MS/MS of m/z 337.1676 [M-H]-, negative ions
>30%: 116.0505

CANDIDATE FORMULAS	C14H25F3N4S (-1.0 ppm), C19H22N4O2 (+1.8 ppm), C16H26N4O2S (-8.2 ppm), C14H20F2N8 (-8.9 ppm), C15H18N10 (+9.7 ppm); 38 CHNOPSFCl formulas within 10 ppm
FORMULA	C19H22N4O2
PRECURSOR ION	C19H21N4O2-
SMILES	c1(C(=O)NCC2CCCOC2c2ccnn2C)ccc(C#N)cc1C
INSTRUMENT	Bruker timsTOF Pro 2
COLLISION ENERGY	40 eV
CCS	184.6
